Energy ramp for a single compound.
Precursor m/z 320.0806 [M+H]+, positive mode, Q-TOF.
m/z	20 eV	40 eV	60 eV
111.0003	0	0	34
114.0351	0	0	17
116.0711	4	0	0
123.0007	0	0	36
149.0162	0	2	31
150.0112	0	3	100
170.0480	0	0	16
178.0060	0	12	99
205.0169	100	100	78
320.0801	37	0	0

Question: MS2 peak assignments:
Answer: 205.0169 C10H6ClN2O+; 111.0003 C6H4Cl+
Question: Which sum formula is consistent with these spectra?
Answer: C15H14ClN3O3
Question: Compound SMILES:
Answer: O=C(O)C1CCN(C(=O)c2c[nH]nc2-c2ccccc2Cl)C1
